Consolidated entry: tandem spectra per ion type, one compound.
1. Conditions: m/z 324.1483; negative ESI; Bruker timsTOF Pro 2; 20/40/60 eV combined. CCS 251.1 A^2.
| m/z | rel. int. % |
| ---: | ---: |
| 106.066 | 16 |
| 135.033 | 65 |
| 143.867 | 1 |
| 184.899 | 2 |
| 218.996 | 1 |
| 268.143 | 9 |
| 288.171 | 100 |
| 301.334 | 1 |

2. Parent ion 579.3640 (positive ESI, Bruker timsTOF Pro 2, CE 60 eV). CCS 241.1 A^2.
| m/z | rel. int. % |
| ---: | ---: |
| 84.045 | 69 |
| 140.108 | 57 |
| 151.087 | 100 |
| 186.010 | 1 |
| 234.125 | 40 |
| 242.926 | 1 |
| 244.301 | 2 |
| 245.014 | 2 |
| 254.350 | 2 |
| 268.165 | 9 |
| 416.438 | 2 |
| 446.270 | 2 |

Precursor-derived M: 289.1789 from 324.1483 as [M+Cl]-; 289.1784 from 579.3640 as [2M+H]+.
Q: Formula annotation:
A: C16H23N3O2
Q: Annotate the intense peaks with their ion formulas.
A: from the [2M+H]+ precursor, 234.125 C12H16N3O2+, 151.087 C8H11N2O+, 140.108 C8H14NO+, 84.045 C4H6NO+
Q: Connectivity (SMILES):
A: CCc1cncc(C(=O)NC2CC(=O)N(C(C)(C)C)C2)c1
